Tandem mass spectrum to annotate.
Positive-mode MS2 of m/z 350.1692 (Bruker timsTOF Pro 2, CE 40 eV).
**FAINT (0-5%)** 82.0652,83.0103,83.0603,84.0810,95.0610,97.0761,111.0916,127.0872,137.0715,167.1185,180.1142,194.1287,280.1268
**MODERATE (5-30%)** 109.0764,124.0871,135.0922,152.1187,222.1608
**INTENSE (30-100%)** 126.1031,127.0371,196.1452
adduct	[M+H]+
fragments	194.1287 C10H16N3O+, 152.1187 C8H14N3+, 137.0715 C7H9N2O+, 135.0922 C8H11N2+, 127.0371 C4H6F3O+, 126.1031 C6H12N3+, 124.0871 C6H10N3+, 109.0764 C6H9N2+
diagnostic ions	84.0810 = tetrahydropyridinium (piperidine type)
formula	C15H22F3N3O3
smiles	c1(C(C)C)nc(C2CCCN(C(=O)C(C)OCC(F)(F)F)C2)no1
